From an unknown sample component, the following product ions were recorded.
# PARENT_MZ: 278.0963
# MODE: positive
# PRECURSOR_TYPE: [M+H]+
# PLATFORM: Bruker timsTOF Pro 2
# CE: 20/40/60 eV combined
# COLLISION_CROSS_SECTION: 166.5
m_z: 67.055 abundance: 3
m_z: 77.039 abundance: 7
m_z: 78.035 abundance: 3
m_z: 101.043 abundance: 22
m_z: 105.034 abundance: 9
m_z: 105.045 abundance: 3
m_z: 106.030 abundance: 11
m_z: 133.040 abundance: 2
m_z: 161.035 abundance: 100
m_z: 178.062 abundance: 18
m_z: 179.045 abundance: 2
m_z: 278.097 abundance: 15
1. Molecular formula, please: C13H15N3O2S
2. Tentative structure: S1CCC(NC(=O)c2cc(-c3ccco3)[nH]n2)CC1
